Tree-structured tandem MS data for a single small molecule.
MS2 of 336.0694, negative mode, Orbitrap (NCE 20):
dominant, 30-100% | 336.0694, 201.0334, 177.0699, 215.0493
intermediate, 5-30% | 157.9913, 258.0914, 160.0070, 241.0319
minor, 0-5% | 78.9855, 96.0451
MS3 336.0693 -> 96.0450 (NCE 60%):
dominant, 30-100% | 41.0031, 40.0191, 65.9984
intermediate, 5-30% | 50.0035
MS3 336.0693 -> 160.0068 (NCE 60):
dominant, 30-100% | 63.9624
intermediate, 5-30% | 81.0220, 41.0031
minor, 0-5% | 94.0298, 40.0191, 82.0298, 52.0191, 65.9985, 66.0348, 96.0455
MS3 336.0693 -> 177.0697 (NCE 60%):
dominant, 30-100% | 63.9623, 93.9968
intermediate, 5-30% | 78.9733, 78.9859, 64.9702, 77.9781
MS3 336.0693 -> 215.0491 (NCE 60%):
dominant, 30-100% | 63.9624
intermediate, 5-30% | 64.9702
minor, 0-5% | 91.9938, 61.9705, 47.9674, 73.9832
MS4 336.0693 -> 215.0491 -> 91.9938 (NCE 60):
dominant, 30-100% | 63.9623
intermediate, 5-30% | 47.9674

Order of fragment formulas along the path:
C11H18N3O5S2- -(C6H12N2O4S2)-> C5H6NO-
C11H18N3O5S2- -(C6H12N2O2S)-> C5H6NO3S-
C11H18N3O5S2- -(C5H5NO3S)-> C6H13N2O2S-
C11H18N3O5S2- -(C3H7NO2S)-> C8H11N2O3S- -(C6H7N2O)-> C2H4O2S-
1. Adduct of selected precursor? [M-H]-
2. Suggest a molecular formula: C11H19N3O5S2
3. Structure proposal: Cc1cc(CS(=O)(=O)N2CCN(S(C)(=O)=O)C(C)C2)on1
